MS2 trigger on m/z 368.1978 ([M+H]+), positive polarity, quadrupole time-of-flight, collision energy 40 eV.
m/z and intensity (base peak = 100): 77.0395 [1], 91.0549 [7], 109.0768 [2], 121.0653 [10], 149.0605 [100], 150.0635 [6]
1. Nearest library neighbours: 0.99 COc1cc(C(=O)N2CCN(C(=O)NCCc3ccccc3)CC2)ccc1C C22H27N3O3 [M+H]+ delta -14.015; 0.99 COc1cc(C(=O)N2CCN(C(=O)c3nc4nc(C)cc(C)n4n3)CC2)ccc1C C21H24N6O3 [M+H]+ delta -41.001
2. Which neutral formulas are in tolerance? C18H32ClF2NS (-1.9 ppm), C21H25N3O3 (+2.5 ppm), C21H25F4N (-4.9 ppm), C18H26F5NO (-8.0 ppm), C15H30FN3O4S (-9.8 ppm); 47 CHNOPSFCl formulas within 10 ppm
3. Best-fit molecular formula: C21H25N3O3
4. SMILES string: COc1cc(C(=O)N2CCCC(C(=O)Nc3ccc(C)cn3)C2)ccc1C
